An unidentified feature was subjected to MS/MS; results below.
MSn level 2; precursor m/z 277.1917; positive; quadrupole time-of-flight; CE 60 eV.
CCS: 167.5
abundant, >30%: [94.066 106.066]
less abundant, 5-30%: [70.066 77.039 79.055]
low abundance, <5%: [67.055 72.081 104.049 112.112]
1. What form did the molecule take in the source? [M+H]+
2. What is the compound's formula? C16H24N2O2
3. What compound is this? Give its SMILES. C1CC(N(CC(=O)Nc2ccccc2)C(C)C)CCO1
4. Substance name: 2-[(oxan-4-yl)(propan-2-yl)amino]-N-phenylacetamide
